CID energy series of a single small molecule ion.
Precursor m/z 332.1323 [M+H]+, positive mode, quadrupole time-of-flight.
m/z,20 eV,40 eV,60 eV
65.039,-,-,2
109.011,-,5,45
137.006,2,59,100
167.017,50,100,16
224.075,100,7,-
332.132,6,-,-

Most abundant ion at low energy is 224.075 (C11H14NO2S+); at high energy it is 137.006 (C7H5OS+).
- Which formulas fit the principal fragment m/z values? 224.075 C11H14NO2S+, 167.017 C8H7O2S+, 137.006 C7H5OS+, 109.011 C6H5S+
- Which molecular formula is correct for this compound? C18H21NO3S
- Best-matching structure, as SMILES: Cc1cccc(OC(C)CNC(=O)c2cc3c(s2)CCOC3)c1
- Compound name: N-[2-(3-methylphenoxy)propyl]-4H,6H,7H-thieno[3,2-c]pyran-2-carboxamide
